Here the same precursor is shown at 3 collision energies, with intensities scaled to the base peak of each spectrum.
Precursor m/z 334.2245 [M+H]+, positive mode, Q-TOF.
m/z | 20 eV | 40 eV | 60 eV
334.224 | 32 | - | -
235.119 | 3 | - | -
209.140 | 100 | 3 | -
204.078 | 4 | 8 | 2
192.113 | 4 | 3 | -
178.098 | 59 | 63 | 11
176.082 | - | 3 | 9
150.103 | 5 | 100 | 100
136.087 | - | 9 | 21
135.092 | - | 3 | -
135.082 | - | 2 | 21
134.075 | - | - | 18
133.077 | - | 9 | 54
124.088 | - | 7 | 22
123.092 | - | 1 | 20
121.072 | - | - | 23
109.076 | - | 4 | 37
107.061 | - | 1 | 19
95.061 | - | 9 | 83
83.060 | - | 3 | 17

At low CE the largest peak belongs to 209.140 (C10H17N4O+); by high CE, 150.103 (C8H12N3+) is largest.
1. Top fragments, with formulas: 209.140 C10H17N4O+, 178.098 C9H12N3O+, 150.103 C8H12N3+, 136.087 C7H10N3+, 133.077 C8H9N2+, 124.088 C6H10N3+, 123.092 C7H11N2+, 109.076 C6H9N2+
2. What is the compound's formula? C17H27N5O2
3. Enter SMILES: CN1C(=O)CCC(NC(=O)NC2CCCCC2)C1c1ccnn1C
